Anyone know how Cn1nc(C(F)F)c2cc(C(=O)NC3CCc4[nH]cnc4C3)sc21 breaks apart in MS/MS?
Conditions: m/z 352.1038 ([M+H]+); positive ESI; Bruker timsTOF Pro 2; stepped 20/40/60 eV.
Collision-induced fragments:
**+++ (over 30%)** 352.105 [C15H16F2N5OS+]	121.077
**++ (5 to 30%)** 215.010 [C8H5F2N2OS+]	332.098 [C15H15FN5OS+]	94.066	212.030 [C8H7FN3OS+]	104.051	77.040
**+ (up to 5%)** 119.061	232.035 [C8H8F2N3OS+]
CCS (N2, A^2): 189.2
